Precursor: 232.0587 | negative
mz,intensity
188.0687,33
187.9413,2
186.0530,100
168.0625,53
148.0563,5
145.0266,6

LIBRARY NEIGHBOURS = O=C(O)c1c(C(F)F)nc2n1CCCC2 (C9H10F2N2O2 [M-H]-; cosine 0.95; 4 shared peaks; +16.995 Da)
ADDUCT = [M-H]-
FORMULA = C10H10F3NO2
FRAGMENTS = 188.0687 C9H9F3N-, 186.0530 C9H7F3N-, 168.0625 C9H8F2N-, 148.0563 C9H7FN-, 145.0266 C7H4F3-
GROUPS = carboxylic acid, secondary amine, benzene ring, trifluoromethyl
SMILES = CNC(C(=O)O)c1ccc(C(F)(F)F)cc1
INSTRUMENT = Orbitrap ID-X
COLLISION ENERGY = NCE 15%
